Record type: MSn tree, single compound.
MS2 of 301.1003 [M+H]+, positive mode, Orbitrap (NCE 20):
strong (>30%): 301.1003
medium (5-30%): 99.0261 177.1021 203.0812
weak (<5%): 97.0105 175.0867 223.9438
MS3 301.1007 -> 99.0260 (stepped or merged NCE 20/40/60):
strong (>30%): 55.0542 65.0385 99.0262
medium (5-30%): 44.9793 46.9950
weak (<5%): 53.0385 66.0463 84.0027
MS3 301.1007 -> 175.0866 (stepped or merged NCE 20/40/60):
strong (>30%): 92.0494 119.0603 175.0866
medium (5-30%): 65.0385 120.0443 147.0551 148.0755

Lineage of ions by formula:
C16H17N2O2S+ -(C11H10N2O2)-> C5H7S+
C16H17N2O2S+ -(C6H6OS)-> C10H11N2O+
What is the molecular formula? C16H16N2O2S. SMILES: CCN1C(=O)Cc2cc(NC(=O)Cc3cccs3)ccc21.
